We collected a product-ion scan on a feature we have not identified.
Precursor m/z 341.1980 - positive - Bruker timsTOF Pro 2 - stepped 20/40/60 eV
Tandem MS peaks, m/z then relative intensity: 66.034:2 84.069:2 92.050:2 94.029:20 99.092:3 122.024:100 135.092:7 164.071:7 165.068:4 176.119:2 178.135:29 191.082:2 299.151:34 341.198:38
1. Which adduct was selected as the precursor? [M+H]+
2. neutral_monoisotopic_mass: 340.1899
3. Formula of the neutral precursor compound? C19H24N4O2
4. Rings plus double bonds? 10
5. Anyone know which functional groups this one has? amide; tertiary amine; pyridine; piperazine
6. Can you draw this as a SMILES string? CC(C)Oc1ccc(C(=O)N2CCN(Cc3ccccn3)CC2)cn1
